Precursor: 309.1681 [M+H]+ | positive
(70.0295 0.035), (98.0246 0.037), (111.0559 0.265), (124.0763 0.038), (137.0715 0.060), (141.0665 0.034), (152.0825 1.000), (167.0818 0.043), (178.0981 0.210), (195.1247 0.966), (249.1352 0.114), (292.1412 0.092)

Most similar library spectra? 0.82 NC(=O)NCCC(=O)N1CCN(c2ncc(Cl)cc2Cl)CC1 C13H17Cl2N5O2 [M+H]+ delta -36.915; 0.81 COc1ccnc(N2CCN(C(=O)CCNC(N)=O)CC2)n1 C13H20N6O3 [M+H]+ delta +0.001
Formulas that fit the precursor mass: C10H21FN6O4 (0.0 ppm), C13H20N6O3 (+3.7 ppm), C12H24N2O7 (+8.0 ppm); 24 CHNOPSFCl formulas within 10 ppm
State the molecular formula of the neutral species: C13H20N6O3
Which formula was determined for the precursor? C13H21N6O3+
Fragment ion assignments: 249.1352 C12H17N4O2+, 195.1247 C9H15N4O+, 178.0981 C9H12N3O+, 152.0825 C7H10N3O+, 111.0559 C5H7N2O+
What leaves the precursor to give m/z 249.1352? CH4N2O
Report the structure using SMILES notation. COc1cc(N2CCN(C(=O)CCNC(N)=O)CC2)ncn1
Which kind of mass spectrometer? Bruker timsTOF Pro 2
CE: 40 eV
Collision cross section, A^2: 166.2
